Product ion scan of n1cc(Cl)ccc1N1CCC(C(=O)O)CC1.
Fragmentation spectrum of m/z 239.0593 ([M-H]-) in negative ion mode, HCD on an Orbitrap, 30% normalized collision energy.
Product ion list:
[239.0589, 100][C11H12ClN2O2-] [195.0690, 88][C10H12ClN2-] [127.0065, 30][C5H4ClN2-] [157.0769, 18][C10H9N2-] [159.0923, 17][C10H11N2-]
